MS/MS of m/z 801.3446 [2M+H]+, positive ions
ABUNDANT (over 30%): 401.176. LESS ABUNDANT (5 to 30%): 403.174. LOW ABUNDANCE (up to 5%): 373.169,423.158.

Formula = C19H24N6O2S
Precursor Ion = C38H49N12O4S2+
Instrument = Bruker timsTOF Pro 2
Collision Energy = 20 eV
Ccs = 275.3
